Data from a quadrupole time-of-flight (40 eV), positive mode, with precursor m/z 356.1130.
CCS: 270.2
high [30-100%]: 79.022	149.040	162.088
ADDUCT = [M+Na]+
NEUTRAL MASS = 333.1244
FORMULA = C17H20ClN3O2
PRECURSOR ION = C17H20ClN3NaO2+
GROUPS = amide, primary amine, benzene ring, pyridine, aryl chloride
SMILES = Clc1ccc(OCC(=O)NC2(CN)CCCC2)c2ncccc12
